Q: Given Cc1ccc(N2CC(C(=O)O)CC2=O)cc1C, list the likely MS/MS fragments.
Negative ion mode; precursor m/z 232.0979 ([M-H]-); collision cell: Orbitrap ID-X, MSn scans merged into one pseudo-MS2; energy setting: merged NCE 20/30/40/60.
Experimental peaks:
DOMINANT, 30-100%: 55.0187 [C3H3O-],99.0085 [C4H3O3-],120.0817 [C8H10N-],174.0921 [C11H12NO-],188.1075 [C12H14NO-],232.0971 [C13H14NO3-] | INTERMEDIATE, 5-30%: 41.9983 [CNO-],67.0187 [C4H3O-],202.0869 [C12H12NO2-] | MINOR, 0-5%: 71.0137 [C3H3O2-],112.0191 [C8H2N-],118.0661 [C8H8N-],146.0608 [C9H8NO-]
